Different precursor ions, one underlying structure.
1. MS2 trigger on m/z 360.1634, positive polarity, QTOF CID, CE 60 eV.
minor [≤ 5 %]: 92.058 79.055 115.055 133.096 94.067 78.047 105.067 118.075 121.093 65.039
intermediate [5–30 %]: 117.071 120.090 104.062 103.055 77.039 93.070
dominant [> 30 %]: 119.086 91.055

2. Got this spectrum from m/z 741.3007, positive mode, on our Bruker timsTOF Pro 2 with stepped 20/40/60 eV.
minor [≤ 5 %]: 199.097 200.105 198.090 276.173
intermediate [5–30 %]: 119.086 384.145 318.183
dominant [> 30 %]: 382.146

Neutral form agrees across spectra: 359.1561 from 360.1634 as [M+H]+; 359.1557 from 741.3007 as [2M+Na]+.
formula	C20H25NO3S
fragments	from the [2M+Na]+ precursor, 382.146 C20H25NNaO3S+, 119.086 C9H11+
smiles	c1(C)ccc(C)cc1CS(=O)(=O)CC(=O)Nc1cccc(C(C)C)c1
